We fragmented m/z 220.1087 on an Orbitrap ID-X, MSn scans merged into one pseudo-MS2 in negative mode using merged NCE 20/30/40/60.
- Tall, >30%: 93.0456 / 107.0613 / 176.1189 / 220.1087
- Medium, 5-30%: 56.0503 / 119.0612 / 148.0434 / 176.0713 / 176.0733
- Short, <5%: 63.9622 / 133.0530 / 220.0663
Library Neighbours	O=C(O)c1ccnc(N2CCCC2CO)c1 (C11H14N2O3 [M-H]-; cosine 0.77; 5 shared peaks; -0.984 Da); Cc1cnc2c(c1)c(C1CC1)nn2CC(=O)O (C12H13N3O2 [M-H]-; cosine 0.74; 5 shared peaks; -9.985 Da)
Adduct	[M-H]-
Formula	C11H15N3O2
Neutral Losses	CO2 (carbon dioxide) to 176.1189
Rdbe	6
Groups	carboxylic acid, tertiary amine, pyridine, piperazine
Smiles	CN1CCN(c2cc(C(=O)O)ccn2)CC1
